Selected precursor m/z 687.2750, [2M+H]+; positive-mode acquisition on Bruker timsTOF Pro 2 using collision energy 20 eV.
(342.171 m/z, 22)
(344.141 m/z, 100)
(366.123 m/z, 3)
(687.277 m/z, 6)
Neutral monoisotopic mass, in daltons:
343.1332
Formula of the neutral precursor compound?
C18H18FN3O3
